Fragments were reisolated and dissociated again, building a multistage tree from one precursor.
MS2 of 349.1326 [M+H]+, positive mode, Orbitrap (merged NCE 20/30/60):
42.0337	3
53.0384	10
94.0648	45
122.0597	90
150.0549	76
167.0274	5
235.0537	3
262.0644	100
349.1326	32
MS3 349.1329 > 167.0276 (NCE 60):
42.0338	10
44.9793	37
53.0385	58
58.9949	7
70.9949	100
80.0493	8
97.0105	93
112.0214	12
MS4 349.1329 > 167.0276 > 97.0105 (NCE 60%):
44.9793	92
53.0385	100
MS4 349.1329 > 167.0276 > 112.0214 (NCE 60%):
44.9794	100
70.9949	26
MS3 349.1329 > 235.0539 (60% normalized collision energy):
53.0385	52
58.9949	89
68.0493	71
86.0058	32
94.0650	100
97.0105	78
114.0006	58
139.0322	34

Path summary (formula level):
C16H21N4O3S+ -(C9H14N2O2)-> C7H7N2OS+ -(C2HNO)-> C5H6NS+
{"formula": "C16H20N4O3S", "smiles": "Cc1nc(C2CC2)oc1C(=O)Nc1nc(CN2CCOCC2)cs1"}
